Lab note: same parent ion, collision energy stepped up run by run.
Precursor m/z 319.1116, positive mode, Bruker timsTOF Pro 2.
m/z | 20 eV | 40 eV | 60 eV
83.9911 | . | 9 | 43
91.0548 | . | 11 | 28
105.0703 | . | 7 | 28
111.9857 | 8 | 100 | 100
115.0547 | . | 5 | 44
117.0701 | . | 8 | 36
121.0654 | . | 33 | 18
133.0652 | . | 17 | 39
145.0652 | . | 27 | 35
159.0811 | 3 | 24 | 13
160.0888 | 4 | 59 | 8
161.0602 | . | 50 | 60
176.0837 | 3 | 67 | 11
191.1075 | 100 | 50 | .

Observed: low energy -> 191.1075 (C12H15O2+) base peak; high energy -> 111.9857 (C4H2NOS+) base peak.
ADDUCT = [M+H]+
FRAGMENTS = 191.1075 C12H15O2+, 176.0837 C11H12O2+, 161.0602 C10H9O2+, 160.0888 C11H12O+, 159.0811 C11H11O+, 145.0652 C10H9O+, 133.0652 C9H9O+, 121.0654 C8H9O+
FORMULA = C16H18N2O3S
SMILES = COc1cc(CC2CN(C(=O)c3cscn3)C2)cc(OC)c1
